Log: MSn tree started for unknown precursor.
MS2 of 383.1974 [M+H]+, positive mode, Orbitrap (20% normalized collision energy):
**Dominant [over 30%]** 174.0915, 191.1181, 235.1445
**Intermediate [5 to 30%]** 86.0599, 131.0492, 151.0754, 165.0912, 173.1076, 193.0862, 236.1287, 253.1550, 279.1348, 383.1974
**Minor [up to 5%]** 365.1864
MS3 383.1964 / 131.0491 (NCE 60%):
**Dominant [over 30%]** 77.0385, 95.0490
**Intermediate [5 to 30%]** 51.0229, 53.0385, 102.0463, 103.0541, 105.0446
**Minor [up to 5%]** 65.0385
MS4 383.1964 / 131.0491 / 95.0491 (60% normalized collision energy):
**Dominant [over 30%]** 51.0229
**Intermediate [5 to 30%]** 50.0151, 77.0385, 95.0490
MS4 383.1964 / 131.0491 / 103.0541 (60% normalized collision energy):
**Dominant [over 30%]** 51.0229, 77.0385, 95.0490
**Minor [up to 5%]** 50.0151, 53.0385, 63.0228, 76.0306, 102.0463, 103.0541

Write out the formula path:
C22H27N2O4+, minus C13H20N2O3 gives C9H7O+, minus C3 gives C6H7O+
C22H27N2O4+, minus C13H20N2O3 gives C9H7O+, minus CO gives C8H7+
FORMULA: C22H26N2O4
SMILES: COc1cccc(CCC(=O)N2CCNC(=O)CC2c2ccccc2)c1OC
